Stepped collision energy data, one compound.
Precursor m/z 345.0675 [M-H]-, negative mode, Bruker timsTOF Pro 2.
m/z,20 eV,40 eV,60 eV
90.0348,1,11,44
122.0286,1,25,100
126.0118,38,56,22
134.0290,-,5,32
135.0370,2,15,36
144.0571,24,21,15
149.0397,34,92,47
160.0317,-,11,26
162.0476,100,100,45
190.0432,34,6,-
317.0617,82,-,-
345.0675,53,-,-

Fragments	135.0370 C7H4FN2-, 126.0118 C6H5ClN-, 90.0348 C6H4N-
Formula	C15H12ClFN6O
Smiles	c1cc(-n2cnnn2)cc(NCC(=O)Nc2ccccc2Cl)c1F
